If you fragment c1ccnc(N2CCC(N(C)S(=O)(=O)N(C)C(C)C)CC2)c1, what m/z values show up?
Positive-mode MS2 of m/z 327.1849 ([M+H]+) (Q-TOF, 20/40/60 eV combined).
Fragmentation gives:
161.1080 100 C10H13N2+
107.0611 92 C6H7N2+
327.1856 57 C15H27N4O2S+
133.0771 17 C8H9N2+
78.0345 11 C5H4N+
254.0968 4 C11H16N3O2S+
159.0926 3 C10H11N2+
145.0766 3 C9H9N2+
146.0843 3 C9H10N2+
119.0610 2 C7H7N2+
CCS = 172.2
